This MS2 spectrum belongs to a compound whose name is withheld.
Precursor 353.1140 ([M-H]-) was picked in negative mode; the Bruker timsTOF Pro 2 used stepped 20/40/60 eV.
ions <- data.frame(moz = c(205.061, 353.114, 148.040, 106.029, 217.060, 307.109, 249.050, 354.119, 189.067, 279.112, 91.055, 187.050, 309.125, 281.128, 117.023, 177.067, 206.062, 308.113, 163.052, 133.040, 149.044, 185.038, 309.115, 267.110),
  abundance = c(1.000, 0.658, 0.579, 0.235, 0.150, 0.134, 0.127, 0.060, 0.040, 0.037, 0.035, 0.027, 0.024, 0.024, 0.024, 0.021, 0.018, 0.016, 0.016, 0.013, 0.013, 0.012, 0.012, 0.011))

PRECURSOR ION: C19H17N2O5-
FORMULA: C19H18N2O5
GROUPS: carboxylic acid; amide; lactam; benzene ring
SMILES: O=C(c1ccc2c(c1)NC(=O)CO2)N(CCc1ccccc1)CC(=O)O
NAME: 2-[1-(3-oxo-3,4-dihydro-2H-1,4-benzoxazin-6-yl)-N-(2-phenylethyl)formamido]acetic acid
